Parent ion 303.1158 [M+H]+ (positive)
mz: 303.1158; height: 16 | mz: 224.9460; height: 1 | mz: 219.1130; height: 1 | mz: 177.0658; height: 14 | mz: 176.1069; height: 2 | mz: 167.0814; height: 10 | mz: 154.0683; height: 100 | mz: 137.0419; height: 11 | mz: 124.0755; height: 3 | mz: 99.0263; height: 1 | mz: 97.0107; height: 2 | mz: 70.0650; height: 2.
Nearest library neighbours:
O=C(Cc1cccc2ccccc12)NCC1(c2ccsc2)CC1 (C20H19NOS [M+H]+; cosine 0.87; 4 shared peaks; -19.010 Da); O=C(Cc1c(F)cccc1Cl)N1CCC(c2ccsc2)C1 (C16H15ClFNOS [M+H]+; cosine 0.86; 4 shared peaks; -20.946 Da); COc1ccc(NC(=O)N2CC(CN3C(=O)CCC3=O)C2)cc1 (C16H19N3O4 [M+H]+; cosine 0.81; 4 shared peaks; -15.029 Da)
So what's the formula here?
C16H18N2O2S
Can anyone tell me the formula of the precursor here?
C16H19N2O2S+
Proposed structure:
COc1cccc(NC(=O)NCC2(c3cccs3)CC2)c1
Instrument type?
Orbitrap ID-X
Energy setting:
15% (normalized)
